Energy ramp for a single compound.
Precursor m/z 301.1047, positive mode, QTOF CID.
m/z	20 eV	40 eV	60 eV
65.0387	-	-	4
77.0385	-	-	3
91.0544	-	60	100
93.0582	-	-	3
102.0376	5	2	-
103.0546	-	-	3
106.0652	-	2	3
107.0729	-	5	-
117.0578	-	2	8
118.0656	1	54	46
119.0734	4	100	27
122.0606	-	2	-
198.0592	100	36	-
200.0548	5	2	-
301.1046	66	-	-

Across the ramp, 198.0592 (C9H12NO2S+) is the base peak at the low end and 91.0544 (C7H7+) at the high end.
Adduct	[M+H]+
Fragments	198.0592 C9H12NO2S+, 119.0734 C8H9N+, 118.0656 C8H8N+, 91.0544 C7H7+
Formula	C13H20N2O2S2
Smiles	Cc1c(CN2CCSCC2)cccc1NS(C)(=O)=O
